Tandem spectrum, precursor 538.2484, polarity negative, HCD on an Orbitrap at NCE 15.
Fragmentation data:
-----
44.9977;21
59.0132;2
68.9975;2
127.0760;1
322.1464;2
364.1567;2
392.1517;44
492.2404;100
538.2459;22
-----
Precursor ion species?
[M+HCOO]-
What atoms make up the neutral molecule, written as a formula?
C26H39NO6S
Compound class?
Epothilones and analogues
Compound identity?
Epothilone A
Q: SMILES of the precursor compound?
CC(=Cc1csc(C)n1)C1CC2OC2CCCC(C)C(O)C(C)C(=O)C(C)(C)C(O)CC(=O)O1
Which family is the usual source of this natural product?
Polyangiaceae
